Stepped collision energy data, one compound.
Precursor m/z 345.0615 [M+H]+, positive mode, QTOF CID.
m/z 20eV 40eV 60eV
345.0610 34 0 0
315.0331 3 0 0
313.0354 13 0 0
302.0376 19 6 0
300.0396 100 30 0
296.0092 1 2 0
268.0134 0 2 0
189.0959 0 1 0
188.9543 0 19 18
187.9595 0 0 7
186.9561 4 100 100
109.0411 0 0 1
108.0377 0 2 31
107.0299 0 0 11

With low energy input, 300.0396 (C13H16BrFNO+) is the prominent product ion; with high energy input, 186.9561 (C7H5BrF+) is.
FRAGMENTS	313.0354 C13H15BrFN2O+, 300.0396 C13H16BrFNO+, 186.9561 C7H5BrF+, 108.0377 C7H5F+, 107.0299 C7H4F+
FORMULA	C14H18BrFN2O2
SMILES	N1(Cc2cccc(Br)c2F)CCCC1(COC)C(N)=O
